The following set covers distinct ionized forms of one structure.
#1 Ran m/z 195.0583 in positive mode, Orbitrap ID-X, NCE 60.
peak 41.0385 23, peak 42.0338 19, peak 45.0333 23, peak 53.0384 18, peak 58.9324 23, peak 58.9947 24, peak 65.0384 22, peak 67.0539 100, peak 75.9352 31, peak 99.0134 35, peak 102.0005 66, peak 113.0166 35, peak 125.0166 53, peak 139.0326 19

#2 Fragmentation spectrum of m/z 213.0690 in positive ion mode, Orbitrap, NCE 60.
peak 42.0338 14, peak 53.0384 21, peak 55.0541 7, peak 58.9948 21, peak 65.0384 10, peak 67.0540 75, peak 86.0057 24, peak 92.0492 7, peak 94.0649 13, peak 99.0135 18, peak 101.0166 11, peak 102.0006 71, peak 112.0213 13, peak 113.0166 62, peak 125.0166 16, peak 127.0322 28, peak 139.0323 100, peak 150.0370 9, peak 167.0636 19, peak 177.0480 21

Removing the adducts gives 212.0616 from 195.0583 as [M+H-H2O]+; 212.0617 from 213.0690 as [M+H]+.
Question: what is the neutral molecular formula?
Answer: C9H12N2O2S
Question: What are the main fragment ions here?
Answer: from the [M+H]+ precursor, 139.0323 C6H7N2S+, 127.0322 C5H7N2S+, 113.0166 C4H5N2S+, 86.0057 C3H4NS+, 67.0540 C5H7+
Question: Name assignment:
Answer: 1-(thiazol-2-yl)piperidine-3-carboxylic acid
Question: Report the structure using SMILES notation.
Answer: O=C(O)C1CCCN(c2nccs2)C1
